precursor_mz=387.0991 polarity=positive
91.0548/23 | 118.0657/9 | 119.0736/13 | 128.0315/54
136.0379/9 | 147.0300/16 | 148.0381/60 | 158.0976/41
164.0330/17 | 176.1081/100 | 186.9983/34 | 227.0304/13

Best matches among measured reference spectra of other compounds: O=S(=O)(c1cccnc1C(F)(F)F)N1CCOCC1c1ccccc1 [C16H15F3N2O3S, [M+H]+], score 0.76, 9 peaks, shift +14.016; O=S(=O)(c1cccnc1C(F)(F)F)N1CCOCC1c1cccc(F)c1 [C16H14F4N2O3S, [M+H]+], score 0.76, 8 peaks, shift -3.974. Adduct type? [M+H]+. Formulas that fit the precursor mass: C13H23ClN2O7S (+1.0 ppm), C8H19F4N6O3PS (+1.3 ppm), C17H17F3N2O3S (+1.6 ppm), C12H12F6N6O2 (-2.0 ppm), C16H20Cl2F4N2 (-5.6 ppm); 182 CHNOPSFCl formulas within 10 ppm. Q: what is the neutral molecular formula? C17H17F3N2O3S. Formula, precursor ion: C17H18F3N2O3S+. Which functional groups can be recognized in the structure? sulfonamide; benzene ring; pyridine; morpholine; trifluoromethyl. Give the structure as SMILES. CC1CN(S(=O)(=O)c2cccnc2C(F)(F)F)C(c2ccccc2)CO1. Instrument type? Bruker timsTOF Pro 2. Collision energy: 40 eV. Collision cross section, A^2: 174.3.
